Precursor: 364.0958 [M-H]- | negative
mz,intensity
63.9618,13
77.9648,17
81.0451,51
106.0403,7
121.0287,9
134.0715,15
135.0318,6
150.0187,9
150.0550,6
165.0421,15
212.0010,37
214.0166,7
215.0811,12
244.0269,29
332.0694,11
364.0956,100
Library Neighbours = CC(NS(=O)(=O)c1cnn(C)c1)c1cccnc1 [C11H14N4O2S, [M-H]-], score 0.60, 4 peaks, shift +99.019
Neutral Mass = 365.1045
Candidate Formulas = C11H19F4N3O4S (-0.4 ppm), C10H17F5N5O2P (-2.5 ppm), C19H21ClFNOS (+3.9 ppm), C16H19N3O5S (-4.0 ppm); 54 CHNOPSFCl formulas within 5 ppm
Formula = C16H19N3O5S
Precursor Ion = C16H18N3O5S-
Smiles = COC(=O)c1ccc(OC)c(S(=O)(=O)NC2CCn3nccc3C2)c1
Instrument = Orbitrap ID-X
Collision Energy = stepped or merged NCE 20/45/60
